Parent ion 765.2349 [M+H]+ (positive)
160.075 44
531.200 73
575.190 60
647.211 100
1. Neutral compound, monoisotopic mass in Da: 764.2276
2. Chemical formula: C34H40N2O18
3. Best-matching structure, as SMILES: CC(=O)OCOC(=O)CN(CC(=O)OCOC(C)=O)c1ccccc1OCCOc1ccccc1N(CC(=O)OCOC(C)=O)CC(=O)OCOC(C)=O
4. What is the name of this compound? Bapta-am
5. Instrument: Orbitrap ID-X
6. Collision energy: NCE 20%
